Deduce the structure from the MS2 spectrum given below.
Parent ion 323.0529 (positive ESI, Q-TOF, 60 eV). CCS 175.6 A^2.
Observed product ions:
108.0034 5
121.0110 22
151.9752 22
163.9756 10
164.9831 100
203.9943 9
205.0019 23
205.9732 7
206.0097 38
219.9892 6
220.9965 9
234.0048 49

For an [M+H]+ ion, the uncharged species has mass 323.0529 - 1.0073 = 322.0456 Da.
Considering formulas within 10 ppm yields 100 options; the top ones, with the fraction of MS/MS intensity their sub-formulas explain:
C7H20ClN4O2PS2 +0.7 ppm, 79%
C10H11FN2O9 +2.4 ppm, 88%
C8H13F3N2O6S +3.0 ppm, 91%
C14H14N2O3S2 +3.2 ppm, 100%
C11H13ClF2N4OS -3.2 ppm, 76%
Result: C14H14N2O3S2 explains the most MS/MS signal at +3.2 ppm, RDBE 9.
So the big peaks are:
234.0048 C11H8NOS2+, loss of C3H7NO2
220.9965 C10H7NOS2+, loss of C4H8NO2
206.0097 C10H8NS2+, loss of C4H7NO3
205.0019 C10H7NS2+, loss of C4H8NO3
203.9943 C10H6NS2+, loss of C4H9NO3
Hence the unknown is O(CC)NC(=O)COc1cc2sc(C)nc2c2sccc12, corresponding to C14H14N2O3S2.
